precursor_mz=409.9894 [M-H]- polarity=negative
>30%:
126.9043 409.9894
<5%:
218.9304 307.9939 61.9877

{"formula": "C16H14INO4", "fragments": "218.9304 C6H4IO-; 126.9043 I-", "smiles": "O=C(COc1ccc(I)cc1)NCc1ccc(C(=O)O)cc1", "name": "4-({[(4-iodophenoxy)acetyl]amino}methyl)benzoic acid", "instrument": "Orbitrap ID-X", "collision_energy": "20% (normalized)"}
